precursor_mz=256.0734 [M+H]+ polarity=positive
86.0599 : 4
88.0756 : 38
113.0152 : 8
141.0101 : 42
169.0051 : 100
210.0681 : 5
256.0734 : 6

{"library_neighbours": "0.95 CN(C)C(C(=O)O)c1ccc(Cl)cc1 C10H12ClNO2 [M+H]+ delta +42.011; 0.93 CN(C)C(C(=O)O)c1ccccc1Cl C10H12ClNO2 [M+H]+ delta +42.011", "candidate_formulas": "C11H14NO4P (+0.3 ppm), C12H14ClNO3 (-0.4 ppm), C8H12F3N3OS (+3.2 ppm); 12 CHNOPSFCl formulas within 5 ppm", "formula": "C12H14ClNO3", "fragments": "210.0681 C11H13ClNO+, 169.0051 C8H6ClO2+, 141.0101 C7H6ClO+, 113.0152 C6H6Cl+, 88.0756 C4H10NO+, 86.0599 C4H8NO+", "neutral_losses": "CH2O2 (formic acid (or H2O + CO)) to 210.0681, C4H9NO (morpholine) to 169.0051", "smiles": "O=C(O)C(c1ccc(Cl)cc1)N1CCOCC1", "instrument": "Orbitrap ID-X", "collision_energy": "NCE 30"}
